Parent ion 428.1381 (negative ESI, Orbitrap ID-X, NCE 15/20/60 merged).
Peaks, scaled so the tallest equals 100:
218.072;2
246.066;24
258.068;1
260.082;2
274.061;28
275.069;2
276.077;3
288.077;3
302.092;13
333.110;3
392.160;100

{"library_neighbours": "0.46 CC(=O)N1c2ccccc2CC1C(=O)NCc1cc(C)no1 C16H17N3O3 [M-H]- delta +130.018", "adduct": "[M+Cl]-", "formula": "C22H23N3O4", "fragments": "392.160 C22H22N3O4-; 274.061 C16H8N3O2-; 246.066 C15H8N3O-", "neutral_losses": "ClH (hydrogen chloride) to 392.160", "class": "Benzodiazines", "smiles": "C#Cc1cccc(Nc2ncnc3cc(OCCOC)c(OCCOC)cc23)c1", "name": "Erlotinib"}
